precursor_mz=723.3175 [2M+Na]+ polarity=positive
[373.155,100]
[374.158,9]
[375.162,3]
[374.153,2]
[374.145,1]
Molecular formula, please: C18H23FN2O4
Which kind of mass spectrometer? Bruker timsTOF Pro 2
Which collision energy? 20 eV
CCS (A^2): 273.6
